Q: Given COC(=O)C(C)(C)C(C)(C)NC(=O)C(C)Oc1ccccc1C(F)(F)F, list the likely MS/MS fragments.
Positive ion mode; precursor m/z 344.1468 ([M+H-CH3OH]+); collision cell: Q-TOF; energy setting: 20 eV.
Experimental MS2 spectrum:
189.0546 / 8, 246.1093 / 4, 254.0970 / 5, 274.1055 / 100 C13H15F3NO2+, 344.1463 / 29 C17H21F3NO3+
Ion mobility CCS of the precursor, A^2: 168.8
